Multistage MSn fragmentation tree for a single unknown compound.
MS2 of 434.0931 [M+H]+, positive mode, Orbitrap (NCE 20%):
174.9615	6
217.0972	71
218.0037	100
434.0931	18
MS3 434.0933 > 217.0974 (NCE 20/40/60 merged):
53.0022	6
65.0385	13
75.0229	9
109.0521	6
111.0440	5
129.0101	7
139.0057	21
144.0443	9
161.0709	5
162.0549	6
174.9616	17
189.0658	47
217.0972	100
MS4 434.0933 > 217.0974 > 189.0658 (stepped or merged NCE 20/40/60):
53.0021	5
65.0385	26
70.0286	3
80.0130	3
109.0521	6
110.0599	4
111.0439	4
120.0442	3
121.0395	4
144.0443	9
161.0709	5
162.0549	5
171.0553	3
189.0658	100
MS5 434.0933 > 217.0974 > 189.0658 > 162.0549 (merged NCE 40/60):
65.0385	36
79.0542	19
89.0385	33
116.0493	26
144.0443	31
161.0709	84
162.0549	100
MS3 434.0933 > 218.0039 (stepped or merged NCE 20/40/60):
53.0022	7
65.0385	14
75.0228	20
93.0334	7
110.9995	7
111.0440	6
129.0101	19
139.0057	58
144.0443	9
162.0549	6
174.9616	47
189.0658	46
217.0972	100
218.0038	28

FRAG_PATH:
C20H21ClN3O4S+ -(C8H8ClNO2S)-> C12H13N2O2+ -(C2H4)-> C10H9N2O2+ -(CHN)-> C9H8NO2+
C20H21ClN3O4S+ -(C12H12N2O2)-> C8H9ClNO2S+
1. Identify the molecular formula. C20H20ClN3O4S
2. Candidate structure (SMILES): c1ccc(Cl)c(S(=O)(=O)NCCOc2ccc(-c3ccc(OCC)cc3)nn2)c1
